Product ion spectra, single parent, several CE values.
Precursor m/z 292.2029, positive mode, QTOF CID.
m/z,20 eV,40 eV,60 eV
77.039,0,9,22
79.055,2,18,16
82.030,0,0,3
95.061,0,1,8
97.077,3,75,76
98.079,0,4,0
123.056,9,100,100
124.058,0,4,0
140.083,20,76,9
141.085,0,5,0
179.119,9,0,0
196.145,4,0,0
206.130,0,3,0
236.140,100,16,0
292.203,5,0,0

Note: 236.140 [C12H18N3O2+] is the top peak at low CE, replaced by 123.056 [C6H7N2O+] once the energy is high.
1. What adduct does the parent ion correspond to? [M+H]+
2. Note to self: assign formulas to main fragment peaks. 236.140 C12H18N3O2+; 140.083 C6H10N3O+; 123.056 C6H7N2O+; 97.077 C5H9N2+; 79.055 C6H7+; 77.039 C6H5+
3. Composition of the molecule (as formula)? C16H25N3O2
4. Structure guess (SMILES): Cc1nn(C(C)(C)C)c(C)c1C(=O)NC1C=CC(CO)C1
